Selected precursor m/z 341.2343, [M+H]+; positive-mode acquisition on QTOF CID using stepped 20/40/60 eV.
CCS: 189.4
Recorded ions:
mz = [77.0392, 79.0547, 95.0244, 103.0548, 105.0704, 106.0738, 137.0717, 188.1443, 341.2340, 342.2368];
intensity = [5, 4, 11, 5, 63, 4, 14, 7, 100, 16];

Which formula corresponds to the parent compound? C20H28N4O. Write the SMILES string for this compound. C(CC)n1cc(C(=O)NC2CCN(Cc3ccccc3C)CC2)cn1.
